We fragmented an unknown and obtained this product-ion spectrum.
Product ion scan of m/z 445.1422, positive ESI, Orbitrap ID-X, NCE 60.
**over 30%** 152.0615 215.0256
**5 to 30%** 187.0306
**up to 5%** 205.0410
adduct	[M+H]+
neutral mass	444.1353
formula	C25H21ClN4O2
smiles	O=C(c1ccc(-c2cccc(Cl)c2)cc1)N1CC(n2cc(COc3ccccc3)nn2)C1
